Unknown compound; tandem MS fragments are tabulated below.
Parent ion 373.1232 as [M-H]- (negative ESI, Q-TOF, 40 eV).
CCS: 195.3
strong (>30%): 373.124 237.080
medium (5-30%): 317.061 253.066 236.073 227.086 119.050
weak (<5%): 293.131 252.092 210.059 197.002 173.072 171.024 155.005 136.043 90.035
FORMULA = C19H22N2O4S
SMILES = CC(C)(C)NS(=O)(=O)c1cccc(NC(=O)c2ccc3c(c2)CCO3)c1
NAME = N-[3-(tert-butylsulfamoyl)phenyl]-2,3-dihydro-1-benzofuran-5-carboxamide
